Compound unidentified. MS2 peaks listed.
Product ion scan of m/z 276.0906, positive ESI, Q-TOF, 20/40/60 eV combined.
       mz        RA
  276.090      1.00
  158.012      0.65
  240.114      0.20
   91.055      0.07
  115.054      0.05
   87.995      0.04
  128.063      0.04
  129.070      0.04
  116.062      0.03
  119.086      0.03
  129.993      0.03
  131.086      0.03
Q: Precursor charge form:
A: [M+H]+
Q: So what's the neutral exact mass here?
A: 275.0825
Q: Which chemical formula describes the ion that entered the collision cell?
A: C14H15ClN3O+
Q: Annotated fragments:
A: 240.114 C14H14N3O+; 158.012 C5H5ClN3O+; 128.063 C10H8+; 115.054 C9H7+; 91.055 C7H7+
Q: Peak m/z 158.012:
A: C5H5ClN3O+
Q: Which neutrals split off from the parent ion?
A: ClH (hydrogen chloride) to 240.114
Q: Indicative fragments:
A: 91.055 = benzyl/tropylium
Q: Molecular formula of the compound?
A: C14H14ClN3O
Q: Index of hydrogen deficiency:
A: 9
Q: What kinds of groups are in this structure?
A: aniline nitrogen; benzene ring; aryl chloride
Q: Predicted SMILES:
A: Cc1ccc2c(c1)CN(c1cn[nH]c(=O)c1Cl)CC2
